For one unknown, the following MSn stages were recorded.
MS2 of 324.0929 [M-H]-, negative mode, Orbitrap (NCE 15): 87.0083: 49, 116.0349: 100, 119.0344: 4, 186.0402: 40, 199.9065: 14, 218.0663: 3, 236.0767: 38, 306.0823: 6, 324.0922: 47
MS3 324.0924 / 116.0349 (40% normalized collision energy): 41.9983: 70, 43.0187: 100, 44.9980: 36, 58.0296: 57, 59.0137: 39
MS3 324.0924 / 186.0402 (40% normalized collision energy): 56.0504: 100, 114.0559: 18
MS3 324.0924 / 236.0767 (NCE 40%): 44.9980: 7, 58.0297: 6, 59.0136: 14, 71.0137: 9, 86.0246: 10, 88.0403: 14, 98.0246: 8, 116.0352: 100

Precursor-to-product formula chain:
C11H18NO10-, minus C7H12O7 gives C4H6NO3-
C11H18NO10-, minus C4H10O5 gives C7H8NO5-
C11H18NO10-, minus C3H4O3 gives C8H14NO7-
formula: C11H19NO10
class: Carbohydrates and carbohydrate conjugates
np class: Carbohydrates; Aminosugars and aminoglycosides; Aminosugars
smiles: O=C(CO)NC1C(O)CC(O)(C(=O)O)OC1C(O)C(O)CO
name: 3,5-Dideoxy-5-((Hydroxyacetyl)amino)-D-glycero-D-galacto-2-nonulosonic Acid
main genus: Homo
